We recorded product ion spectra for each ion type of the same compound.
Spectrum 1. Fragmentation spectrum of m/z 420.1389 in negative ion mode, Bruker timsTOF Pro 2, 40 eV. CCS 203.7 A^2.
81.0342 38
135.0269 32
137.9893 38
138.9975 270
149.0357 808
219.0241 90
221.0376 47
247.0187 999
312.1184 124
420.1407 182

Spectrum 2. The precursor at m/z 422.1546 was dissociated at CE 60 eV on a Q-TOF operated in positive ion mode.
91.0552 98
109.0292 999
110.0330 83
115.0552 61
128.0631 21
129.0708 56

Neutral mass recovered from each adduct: 421.1462 from 420.1389 as [M-H]-; 421.1473 from 422.1546 as [M+H]+.
Suggest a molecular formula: C23H23N3O3S
Give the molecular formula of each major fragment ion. from the [M+H]+ precursor, 129.0708 C10H9+, 115.0552 C9H7+, 109.0292 C6H5O2+, 91.0552 C7H7+
Predicted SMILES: Cc1occc1C(=O)Nc1nc(CC(=O)N2CCCC2C=Cc2ccccc2)cs1
